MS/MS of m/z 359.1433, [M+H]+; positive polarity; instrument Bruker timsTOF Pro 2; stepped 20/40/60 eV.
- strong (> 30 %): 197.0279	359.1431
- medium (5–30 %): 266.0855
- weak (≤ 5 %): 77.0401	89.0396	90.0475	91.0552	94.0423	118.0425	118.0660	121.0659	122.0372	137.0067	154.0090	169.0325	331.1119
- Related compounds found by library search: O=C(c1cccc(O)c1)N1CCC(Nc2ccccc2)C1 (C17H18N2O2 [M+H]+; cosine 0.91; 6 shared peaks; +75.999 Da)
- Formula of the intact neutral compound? C19H22N2O3S
- What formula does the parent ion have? C19H23N2O3S+
- Resolved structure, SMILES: N(c1ccccc1)C1CCN(C(=O)c2ccc(C)c(S(C)(=O)=O)c2)C1
